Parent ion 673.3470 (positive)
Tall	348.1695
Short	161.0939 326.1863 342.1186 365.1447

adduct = [2M+Na]+
formula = C19H23N3O2
smiles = COc1ccc(C(NC(=O)c2ccnc(N(C)C)c2)C2CC2)cc1
instrument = Bruker timsTOF Pro 2
collision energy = 20/40/60 eV combined
ccs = 258.0
